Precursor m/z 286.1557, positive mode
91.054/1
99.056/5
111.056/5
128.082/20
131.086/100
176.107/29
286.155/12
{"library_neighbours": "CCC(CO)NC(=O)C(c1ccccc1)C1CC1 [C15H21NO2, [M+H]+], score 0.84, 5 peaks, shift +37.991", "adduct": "[M+H]+", "formula": "C16H19N3O2", "fragments": "176.107 C11H14NO+; 131.086 C10H11+; 128.082 C5H10N3O+; 111.056 C5H7N2O+; 99.056 C4H7N2O+", "smiles": "Cc1noc(CCNC(=O)C2CCCc3ccccc32)n1", "instrument": "Bruker timsTOF Pro 2", "collision_energy": "20 eV", "ccs": "166.3"}
